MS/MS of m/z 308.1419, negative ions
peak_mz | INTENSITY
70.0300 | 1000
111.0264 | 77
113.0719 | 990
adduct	[M-H]-
formula	C15H20FN3O3
fragments	113.0719 C5H9N2O-, 111.0264 C6H4FO-, 70.0300 C3H4NO-
smiles	C(N)(=O)C1CCN(C(=O)NC(C)c2ccc(OC)c(F)c2)C1
instrument	Bruker timsTOF Pro 2
collision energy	60 eV
ccs	173.8
